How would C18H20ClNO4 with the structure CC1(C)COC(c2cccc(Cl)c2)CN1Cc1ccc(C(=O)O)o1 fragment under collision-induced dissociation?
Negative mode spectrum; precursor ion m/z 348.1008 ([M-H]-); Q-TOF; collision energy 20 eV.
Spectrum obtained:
mz, intensity %, label
348.101, 35, C18H19ClNO4-
304.112, 100, C17H19ClNO2-
153.012, 26, C8H6ClO-
97.029, 5, C5H5O2-
